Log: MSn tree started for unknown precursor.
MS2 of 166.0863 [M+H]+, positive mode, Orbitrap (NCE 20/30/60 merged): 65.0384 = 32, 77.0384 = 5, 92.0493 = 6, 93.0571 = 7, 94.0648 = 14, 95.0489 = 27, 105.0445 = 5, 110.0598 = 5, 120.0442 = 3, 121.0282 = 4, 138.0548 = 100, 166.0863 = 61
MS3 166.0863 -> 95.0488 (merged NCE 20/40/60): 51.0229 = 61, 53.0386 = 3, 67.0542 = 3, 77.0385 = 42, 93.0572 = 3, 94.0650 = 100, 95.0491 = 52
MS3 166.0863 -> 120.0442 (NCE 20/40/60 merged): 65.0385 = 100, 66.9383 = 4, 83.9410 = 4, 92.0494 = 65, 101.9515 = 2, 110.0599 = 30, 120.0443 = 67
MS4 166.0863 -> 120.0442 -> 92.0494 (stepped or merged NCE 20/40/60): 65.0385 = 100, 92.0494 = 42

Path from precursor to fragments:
C9H12NO2+ -(C3H5NO)-> C6H7O+
C9H12NO2+ -(C2H6O)-> C7H6NO+ -(CO)-> C6H6N+
{"formula": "C9H11NO2", "class": "Benzenoids > Benzene and substituted derivatives > Benzoic acids and derivatives", "name": "Ethyl 3-aminobenzoate", "smiles": "CCOC(=O)c1cccc(N)c1"}
